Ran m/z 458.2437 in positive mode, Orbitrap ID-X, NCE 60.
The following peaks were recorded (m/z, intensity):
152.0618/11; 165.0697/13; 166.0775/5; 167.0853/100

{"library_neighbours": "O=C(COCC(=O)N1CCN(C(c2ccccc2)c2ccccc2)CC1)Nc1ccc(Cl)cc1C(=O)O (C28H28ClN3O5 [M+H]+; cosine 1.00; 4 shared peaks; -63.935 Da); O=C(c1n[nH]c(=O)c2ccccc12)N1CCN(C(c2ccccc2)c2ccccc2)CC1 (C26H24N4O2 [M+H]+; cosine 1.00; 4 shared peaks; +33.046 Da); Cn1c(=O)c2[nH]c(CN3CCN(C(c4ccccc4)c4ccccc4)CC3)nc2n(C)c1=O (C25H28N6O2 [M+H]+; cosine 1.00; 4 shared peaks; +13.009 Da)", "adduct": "[M+H]+", "formula": "C28H31N3O3", "smiles": "COC(=O)C(Cc1ccccc1)NC(=O)N1CCN(C(c2ccccc2)c2ccccc2)CC1"}
